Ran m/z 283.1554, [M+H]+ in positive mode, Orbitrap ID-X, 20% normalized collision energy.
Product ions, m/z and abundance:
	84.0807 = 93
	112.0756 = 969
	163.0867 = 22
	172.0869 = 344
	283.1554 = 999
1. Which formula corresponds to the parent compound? C16H18N4O
2. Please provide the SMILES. C1CNCCC1C(=O)Nc1cnc(-c2ccccc2)nc1
3. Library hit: N-(2-phenylpyrimidin-5-yl)piperidine-4-carboxamide
